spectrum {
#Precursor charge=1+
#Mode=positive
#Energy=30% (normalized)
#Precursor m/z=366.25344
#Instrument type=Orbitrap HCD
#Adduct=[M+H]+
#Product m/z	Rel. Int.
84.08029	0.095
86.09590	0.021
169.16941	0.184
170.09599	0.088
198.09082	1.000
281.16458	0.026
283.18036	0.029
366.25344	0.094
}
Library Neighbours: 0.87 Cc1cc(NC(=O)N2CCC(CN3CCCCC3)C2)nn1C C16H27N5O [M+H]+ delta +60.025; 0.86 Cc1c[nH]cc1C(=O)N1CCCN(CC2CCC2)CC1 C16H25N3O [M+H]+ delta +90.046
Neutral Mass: 365.2467
Formula: C23H31N3O
Groups: amide, tertiary amine, benzene ring, piperidine
Name: 1-{[1,4'-BIPIPERIDIN]-1'-YL}-2-[1-(4-METHYLPHENYL)-1H-PYRROL-2-YL]ETHAN-1-ONE
Smiles: Cc1ccc(-n2cccc2CC(=O)N2CCC(N3CCCCC3)CC2)cc1
